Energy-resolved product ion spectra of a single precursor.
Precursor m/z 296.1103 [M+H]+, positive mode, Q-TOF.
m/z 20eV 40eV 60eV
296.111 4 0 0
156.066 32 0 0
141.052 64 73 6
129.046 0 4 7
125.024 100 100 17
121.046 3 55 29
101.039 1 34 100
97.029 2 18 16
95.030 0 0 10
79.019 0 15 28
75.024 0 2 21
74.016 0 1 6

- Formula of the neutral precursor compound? C15H15F2NO3
- Structure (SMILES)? CC(c1cc(F)ccc1F)N(C)Cc1ccc(C(=O)O)o1
